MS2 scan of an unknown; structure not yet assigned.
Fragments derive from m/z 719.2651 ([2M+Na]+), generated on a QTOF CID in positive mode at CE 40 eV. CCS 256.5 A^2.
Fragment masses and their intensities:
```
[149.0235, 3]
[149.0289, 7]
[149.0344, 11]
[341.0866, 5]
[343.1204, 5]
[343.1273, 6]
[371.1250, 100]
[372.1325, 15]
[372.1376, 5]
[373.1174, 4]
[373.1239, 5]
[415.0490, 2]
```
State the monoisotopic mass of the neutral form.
348.1368
So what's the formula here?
C15H20N6O2S
Calculate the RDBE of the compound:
9
What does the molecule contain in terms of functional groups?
amide; piperidine; thiazole
Please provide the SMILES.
CCc1csc(C2CCCN(C(=O)c3cn(CC(N)=O)nn3)C2)n1
